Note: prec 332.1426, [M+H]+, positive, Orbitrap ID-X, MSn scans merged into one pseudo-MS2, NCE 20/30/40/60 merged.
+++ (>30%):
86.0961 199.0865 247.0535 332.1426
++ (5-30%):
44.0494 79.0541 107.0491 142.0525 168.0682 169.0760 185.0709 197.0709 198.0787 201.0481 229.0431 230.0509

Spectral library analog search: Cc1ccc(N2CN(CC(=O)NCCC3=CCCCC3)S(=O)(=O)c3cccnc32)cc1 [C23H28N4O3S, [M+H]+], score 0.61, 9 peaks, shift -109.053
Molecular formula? C17H21N3O2S
Seeing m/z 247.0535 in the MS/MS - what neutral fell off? C5H11N
Which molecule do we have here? 2-BUTYL-4-(4-METHYLPHENYL)-3,4-DIHYDRO-2H-PYRIDO[2,3-E][1,2,4]THIADIAZINE 1,1-DIOXIDE
Structure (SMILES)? CCCCN1CN(c2ccc(C)cc2)c2ncccc2S1(=O)=O
